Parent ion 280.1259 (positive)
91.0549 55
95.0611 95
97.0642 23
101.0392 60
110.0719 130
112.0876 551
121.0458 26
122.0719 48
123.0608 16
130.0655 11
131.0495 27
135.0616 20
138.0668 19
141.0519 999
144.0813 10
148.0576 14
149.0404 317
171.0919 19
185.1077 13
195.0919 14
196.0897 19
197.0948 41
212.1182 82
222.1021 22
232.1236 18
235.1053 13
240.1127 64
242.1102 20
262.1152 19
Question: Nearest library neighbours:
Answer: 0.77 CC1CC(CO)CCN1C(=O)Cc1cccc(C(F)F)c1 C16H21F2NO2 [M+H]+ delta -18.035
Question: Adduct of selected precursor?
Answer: [M+H]+
Question: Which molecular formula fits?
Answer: C14H15F2N3O
Question: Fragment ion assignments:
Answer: 149.0404 C9H6FO+; 141.0519 C8H7F2+; 112.0876 C5H10N3+
Question: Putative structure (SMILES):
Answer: Cc1n[nH]c(NC(=O)Cc2cccc(C(F)F)c2)c1C
Question: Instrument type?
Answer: Bruker timsTOF Pro 2
Question: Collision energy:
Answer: 40 eV
Question: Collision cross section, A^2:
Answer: 163.4
